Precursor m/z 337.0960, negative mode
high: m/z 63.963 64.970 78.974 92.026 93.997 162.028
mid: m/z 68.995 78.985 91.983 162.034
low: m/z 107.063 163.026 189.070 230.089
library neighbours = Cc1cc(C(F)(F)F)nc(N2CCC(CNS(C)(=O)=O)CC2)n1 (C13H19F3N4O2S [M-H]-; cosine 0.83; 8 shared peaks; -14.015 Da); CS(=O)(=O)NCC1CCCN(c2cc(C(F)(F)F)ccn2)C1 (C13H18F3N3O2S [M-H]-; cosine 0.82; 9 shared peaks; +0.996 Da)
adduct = [M-H]-
neutral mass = 338.1024
formula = C12H17F3N4O2S
fragments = 162.028 C5H3F3N3-; 93.997 CH4NO2S-; 92.026 C4H2N3-; 78.985 CH3O2S-; 78.974 HNO2S-; 68.995 CF3-; 64.970 HO2S-; 63.963 O2S-
smiles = CS(=O)(=O)NCC1CCCN(c2nccc(C(F)(F)F)n2)C1
instrument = Bruker timsTOF Pro 2
collision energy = 60 eV
ccs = 180.3
